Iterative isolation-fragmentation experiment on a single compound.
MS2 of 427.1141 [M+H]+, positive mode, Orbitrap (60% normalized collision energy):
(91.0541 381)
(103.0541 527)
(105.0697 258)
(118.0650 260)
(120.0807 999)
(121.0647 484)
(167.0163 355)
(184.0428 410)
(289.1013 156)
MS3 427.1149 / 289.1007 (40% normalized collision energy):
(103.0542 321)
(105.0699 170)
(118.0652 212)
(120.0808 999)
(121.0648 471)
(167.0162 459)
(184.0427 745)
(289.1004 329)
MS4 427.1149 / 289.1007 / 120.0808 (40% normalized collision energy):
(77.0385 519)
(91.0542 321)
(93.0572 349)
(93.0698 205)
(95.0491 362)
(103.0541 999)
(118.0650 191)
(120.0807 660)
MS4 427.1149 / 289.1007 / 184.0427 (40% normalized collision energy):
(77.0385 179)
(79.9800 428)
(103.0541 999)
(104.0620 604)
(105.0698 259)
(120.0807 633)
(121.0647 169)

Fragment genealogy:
C22H23N2O3S2+, minus C7H6OS gives C15H17N2O2S+, minus C7H7NO2S gives C8H10N+
C22H23N2O3S2+, minus C7H6OS gives C15H17N2O2S+, minus C7H7N gives C8H10NO2S+
1. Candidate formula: C22H22N2O3S2
2. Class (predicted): Benzenesulfonamides
3. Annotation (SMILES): NS(=O)(=O)c1ccc(CCNC(=O)C(Sc2ccccc2)c2ccccc2)cc1
